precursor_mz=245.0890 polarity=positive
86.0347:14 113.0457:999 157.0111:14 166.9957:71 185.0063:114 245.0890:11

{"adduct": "[M+H]+", "neutral_mass": "244.0808", "candidate_formulas": "C14H10F2N2 (+2.1 ppm), C11H11F3N2O (-2.6 ppm), C6H17N2O6P (-2.9 ppm), C8H12N4O5 (+3.9 ppm); 11 CHNOPSFCl formulas within 5 ppm", "formula": "C8H12N4O5", "precursor_ion": "C8H13N4O5+", "rdbe": "5", "np_class": "Carbohydrates / Nucleosides / Purine nucleos(t)ides", "groups": "alcohol", "name": "5-azacytidine", "smiles": "c1(N)ncn(C2OC(CO)C(O)C2O)c(=O)n1", "reported_from": "Streptomyces sparsogenes", "instrument": "Orbitrap ID-X", "collision_energy": "NCE 20%"}
